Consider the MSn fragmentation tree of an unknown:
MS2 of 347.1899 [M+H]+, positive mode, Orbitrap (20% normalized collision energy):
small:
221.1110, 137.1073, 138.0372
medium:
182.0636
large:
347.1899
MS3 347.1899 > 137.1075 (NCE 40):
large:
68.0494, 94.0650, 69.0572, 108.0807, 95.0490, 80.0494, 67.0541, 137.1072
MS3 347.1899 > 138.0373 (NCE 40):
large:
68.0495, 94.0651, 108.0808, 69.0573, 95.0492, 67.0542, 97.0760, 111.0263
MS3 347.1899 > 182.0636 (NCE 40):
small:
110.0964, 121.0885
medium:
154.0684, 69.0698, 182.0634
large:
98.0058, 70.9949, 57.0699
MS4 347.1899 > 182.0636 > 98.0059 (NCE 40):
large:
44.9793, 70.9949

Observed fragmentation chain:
C18H27N4OS+ -(C10H14N2OS)-> C8H13N2+
C18H27N4OS+ -(C11H19N3O)-> C7H8NS+
C18H27N4OS+ -(C9H15N3)-> C9H12NOS+ -(C5H8O)-> C4H4NS+
- Formula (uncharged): C18H26N4OS
- Give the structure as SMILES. Cc1nc(C(C)(C)C)sc1C(=O)N(C)Cc1cnc(C(C)C)nc1
